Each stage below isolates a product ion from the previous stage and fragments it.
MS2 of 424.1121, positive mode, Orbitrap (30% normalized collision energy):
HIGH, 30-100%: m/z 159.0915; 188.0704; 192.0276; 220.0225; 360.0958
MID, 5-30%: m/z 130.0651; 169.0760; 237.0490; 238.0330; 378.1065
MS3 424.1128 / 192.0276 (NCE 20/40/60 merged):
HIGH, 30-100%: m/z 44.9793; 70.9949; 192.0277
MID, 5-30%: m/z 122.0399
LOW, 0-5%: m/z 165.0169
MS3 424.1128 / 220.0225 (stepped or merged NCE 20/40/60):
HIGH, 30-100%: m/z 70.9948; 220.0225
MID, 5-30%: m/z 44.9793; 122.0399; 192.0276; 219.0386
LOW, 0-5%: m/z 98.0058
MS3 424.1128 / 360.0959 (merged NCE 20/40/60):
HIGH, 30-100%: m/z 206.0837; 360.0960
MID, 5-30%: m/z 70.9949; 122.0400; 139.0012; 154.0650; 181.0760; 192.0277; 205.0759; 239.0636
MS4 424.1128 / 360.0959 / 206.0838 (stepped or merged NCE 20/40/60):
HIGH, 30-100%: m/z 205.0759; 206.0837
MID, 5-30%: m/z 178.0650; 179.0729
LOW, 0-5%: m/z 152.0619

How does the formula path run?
C22H19FN3O3S+, minus C12H12N2O3 gives C10H7FNS+
C22H19FN3O3S+, minus C11H12N2O2 gives C11H7FNOS+
C22H19FN3O3S+, minus CH4O3 gives C21H15FN3S+
{"adduct": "[M+H]+", "formula": "C22H18FN3O3S", "smiles": "O=C(Cc1csc(-c2ccc(F)cc2)n1)NC(Cc1c[nH]c2ccccc12)C(=O)O"}
